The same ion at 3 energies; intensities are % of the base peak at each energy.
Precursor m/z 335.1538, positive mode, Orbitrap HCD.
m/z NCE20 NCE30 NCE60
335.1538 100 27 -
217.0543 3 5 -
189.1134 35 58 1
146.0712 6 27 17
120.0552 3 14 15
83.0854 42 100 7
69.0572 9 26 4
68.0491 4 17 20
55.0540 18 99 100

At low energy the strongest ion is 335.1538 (C16H23N4O2S+), but at high energy 55.0540 (C4H7+) outgrows it.
1. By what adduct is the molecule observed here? [M+H]+
2. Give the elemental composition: C16H22N4O2S
3. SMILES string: c1cc(C#N)cc(N2CCN(S(=O)(=O)CC3CCCC3)CC2)n1
